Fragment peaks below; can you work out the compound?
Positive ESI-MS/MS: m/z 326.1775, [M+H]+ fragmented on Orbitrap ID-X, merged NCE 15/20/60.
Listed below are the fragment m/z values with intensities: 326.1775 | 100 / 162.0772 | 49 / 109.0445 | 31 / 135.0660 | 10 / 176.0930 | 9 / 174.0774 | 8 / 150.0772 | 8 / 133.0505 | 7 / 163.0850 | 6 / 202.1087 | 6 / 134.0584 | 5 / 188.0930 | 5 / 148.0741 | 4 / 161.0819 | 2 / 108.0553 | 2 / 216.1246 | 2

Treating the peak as [M+H]+ leaves a neutral of 326.1775 - 1.0073 = 325.1702 Da.
There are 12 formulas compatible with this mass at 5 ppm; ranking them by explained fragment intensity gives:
C18H20FN5 -0.2 ppm, 100%
C15H21F2N5O -3.7 ppm, 100%
C17H24FNO4 +4.0 ppm, 20%
C10H24FN7O2S +1.8 ppm, 7%
Tied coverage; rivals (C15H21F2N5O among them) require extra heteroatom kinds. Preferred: C18H20FN5, -0.2 ppm, RDBE 11.
The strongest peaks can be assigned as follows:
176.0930 C8H10N5+, loss of C10H11F
174.0774 C8H8N5+, loss of C10H13F
162.0772 C7H8N5+, loss of C11H13F
135.0660 C6H7N4+, loss of C12H14FN
109.0445 C7H6F+, loss of C11H15N5; fluorobenzyl
Substructures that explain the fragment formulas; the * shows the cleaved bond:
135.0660 *c1ncnc2c1ncn2C
109.0445 *Cc1ccc(F)cc1
Confirmed: c1(F)ccc(CC2CCN(c3ncnc4c3ncn4C)CC2)cc1 (C18H20FN5).
